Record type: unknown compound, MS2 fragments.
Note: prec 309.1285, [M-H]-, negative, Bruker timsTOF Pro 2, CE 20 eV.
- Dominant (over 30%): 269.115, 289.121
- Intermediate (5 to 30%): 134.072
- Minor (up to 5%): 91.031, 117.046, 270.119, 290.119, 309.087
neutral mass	310.1354
precursor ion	C13H15F2N6O-
formula	C13H16F2N6O
groups	amide, piperidine, pyrazole
smiles	O=C(c1ccn(CC(F)F)n1)N1CCCCC1c1nc[nH]n1
